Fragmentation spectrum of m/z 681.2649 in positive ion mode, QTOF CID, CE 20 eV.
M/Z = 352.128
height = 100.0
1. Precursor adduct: [2M+Na]+
2. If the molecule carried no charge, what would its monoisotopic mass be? 329.1376
3. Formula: C17H19N3O4
4. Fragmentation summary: 352.128 C17H19N3NaO4+
